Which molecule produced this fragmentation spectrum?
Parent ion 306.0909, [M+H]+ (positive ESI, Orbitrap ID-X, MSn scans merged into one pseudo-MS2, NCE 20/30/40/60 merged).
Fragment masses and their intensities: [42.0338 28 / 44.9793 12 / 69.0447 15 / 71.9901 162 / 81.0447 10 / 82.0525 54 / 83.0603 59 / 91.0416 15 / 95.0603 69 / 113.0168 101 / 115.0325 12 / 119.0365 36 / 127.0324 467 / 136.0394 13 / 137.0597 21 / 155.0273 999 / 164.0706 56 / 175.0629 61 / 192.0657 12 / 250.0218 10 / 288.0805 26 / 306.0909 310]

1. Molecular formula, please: C14H15N3O3S
2. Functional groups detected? amide, thioether, benzene ring, imidazole
3. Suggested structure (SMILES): Cn1ccnc1SCC(=O)Nc1ccc2c(c1)OCCO2
